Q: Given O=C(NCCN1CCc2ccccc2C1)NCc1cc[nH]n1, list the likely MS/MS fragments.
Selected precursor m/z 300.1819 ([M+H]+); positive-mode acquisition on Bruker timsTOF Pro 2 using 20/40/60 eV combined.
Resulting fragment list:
[(81.0449 36) "C4H5N2+"|(87.0555 30) "C3H7N2O+"|(99.0554 32) "C4H7N2O+"|(160.1121 23) "C11H14N+"|(167.0930 44) "C7H11N4O+"|(177.1388 35) "C11H17N2+"|(203.1180 100) "C12H15N2O+"|(300.1819 30) "C16H22N5O+"]
